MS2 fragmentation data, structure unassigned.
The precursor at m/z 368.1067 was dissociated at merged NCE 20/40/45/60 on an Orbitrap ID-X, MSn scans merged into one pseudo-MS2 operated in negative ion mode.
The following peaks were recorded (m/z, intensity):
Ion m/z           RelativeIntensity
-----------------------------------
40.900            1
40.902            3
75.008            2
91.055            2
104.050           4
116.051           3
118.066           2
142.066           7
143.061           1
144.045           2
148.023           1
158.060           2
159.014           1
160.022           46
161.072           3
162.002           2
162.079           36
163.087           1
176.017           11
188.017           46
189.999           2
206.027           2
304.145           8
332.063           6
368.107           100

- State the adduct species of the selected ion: [M-H]-
- Neutral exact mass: 369.1147
- Which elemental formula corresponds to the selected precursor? C19H18N3O3S-
- MS2 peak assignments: 188.017 C10H6NOS-; 176.017 C9H6NOS-; 162.079 C9H10N2O-; 160.022 C9H6NS-; 104.050 C7H6N-
- Peak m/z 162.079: C9H10N2O-
- Single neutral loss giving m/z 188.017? C9H12N2O2
- Predicted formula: C19H19N3O3S
- In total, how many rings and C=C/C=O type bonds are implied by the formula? 12
- Functional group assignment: amide; aniline nitrogen; sulfonamide; benzene ring; pyridine
- What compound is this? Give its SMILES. CNC(=O)Cc1ccc(NS(=O)(=O)c2c(C)ccc3cccnc23)cc1
